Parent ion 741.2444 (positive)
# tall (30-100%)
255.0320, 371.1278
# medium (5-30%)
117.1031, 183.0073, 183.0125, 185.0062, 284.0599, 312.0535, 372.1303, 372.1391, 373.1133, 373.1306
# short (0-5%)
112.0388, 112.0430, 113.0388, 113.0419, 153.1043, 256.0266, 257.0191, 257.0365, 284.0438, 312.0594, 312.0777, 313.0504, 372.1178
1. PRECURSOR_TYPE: [2M+H]+
2. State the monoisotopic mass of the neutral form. 370.1199
3. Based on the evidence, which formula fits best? C16H22N2O6S
4. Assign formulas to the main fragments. 312.0535 C13H14NO6S+; 255.0320 C11H11O5S+; 117.1031 C5H13N2O+
5. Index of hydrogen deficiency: 7
6. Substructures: amide; sulfone; benzene ring
7. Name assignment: 3-(2,3-dihydro-1,4-benzodioxine-6-sulfonyl)-N-{[(propan-2-yl)carbamoyl]methyl}propanamide
8. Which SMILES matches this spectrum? CC(C)NC(=O)CNC(=O)CCS(=O)(=O)c1ccc2c(c1)OCCO2
9. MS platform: Bruker timsTOF Pro 2
10. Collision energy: stepped 20/40/60 eV
11. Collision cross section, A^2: 275.8
